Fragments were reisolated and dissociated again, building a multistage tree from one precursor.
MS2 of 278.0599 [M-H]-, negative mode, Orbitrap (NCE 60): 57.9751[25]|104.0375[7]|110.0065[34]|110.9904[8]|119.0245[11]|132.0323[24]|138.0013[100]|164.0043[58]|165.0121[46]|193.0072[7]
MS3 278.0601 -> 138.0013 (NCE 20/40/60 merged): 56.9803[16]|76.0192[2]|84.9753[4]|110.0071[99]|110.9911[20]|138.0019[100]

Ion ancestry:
C12H12N3O3S- -(C6H8N2O2)-> C6H4NOS-
Which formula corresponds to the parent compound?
C12H13N3O3S
Tentative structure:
CC(C)NC(=O)Nc1nc2cc3c(cc2s1)OCO3
